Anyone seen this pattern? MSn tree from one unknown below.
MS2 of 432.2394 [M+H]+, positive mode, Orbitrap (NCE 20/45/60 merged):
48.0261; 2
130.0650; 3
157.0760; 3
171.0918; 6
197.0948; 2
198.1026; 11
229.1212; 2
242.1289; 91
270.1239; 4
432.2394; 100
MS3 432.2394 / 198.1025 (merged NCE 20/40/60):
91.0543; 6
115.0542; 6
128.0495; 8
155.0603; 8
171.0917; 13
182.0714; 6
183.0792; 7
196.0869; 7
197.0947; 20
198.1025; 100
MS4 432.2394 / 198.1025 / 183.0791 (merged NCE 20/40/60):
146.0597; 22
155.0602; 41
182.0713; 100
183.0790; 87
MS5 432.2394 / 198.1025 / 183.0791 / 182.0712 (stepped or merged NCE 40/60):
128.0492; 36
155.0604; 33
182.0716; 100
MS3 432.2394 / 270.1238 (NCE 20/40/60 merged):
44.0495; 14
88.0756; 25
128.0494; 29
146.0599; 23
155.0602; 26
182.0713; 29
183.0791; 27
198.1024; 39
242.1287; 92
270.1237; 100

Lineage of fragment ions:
C25H30N5O2+, minus C13H18N2O2 gives C12H12N3+, minus CH3 gives C11H9N3+, minus H gives C11H8N3+
C25H30N5O2+, minus C10H14N2 gives C15H16N3O2+
Q: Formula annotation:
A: C25H29N5O2
Q: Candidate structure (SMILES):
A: c1cccc(N2CCN(C(=O)Cn3cc(-c4ccccc4)c(N4CCOCC4)n3)CC2)c1
